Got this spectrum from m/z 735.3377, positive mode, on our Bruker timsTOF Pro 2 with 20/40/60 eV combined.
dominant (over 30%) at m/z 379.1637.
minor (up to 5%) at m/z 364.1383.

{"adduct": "[2M+Na]+", "formula": "C20H24N2O4", "precursor_ion": "C40H48N4NaO8+", "fragments": "379.1637 C20H24N2NaO4+"}
